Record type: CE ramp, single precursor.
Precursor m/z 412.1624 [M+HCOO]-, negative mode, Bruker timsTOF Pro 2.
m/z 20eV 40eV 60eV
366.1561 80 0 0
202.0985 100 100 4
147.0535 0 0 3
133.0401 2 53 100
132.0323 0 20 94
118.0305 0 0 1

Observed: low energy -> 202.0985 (C11H12N3O-) base peak; high energy -> 133.0401 (C7H5N2O-) base peak.
Which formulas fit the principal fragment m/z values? 366.1561 C19H20N5O3-, 202.0985 C11H12N3O-, 133.0401 C7H5N2O-. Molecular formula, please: C19H21N5O3. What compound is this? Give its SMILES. COc1ccc(CNC(=O)N2CCN(c3nc4ccccc4o3)CC2)cn1. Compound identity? 4-(1,3-benzoxazol-2-yl)-N-[(6-methoxypyridin-3-yl)methyl]piperazine-1-carboxamide.
